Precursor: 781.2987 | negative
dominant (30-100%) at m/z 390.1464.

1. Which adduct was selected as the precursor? [2M-H]-
2. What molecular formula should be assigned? C22H21N3O4
3. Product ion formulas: 390.1464 C22H20N3O4-
4. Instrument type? Bruker timsTOF Pro 2
5. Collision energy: 20 eV
6. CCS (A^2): 283.0
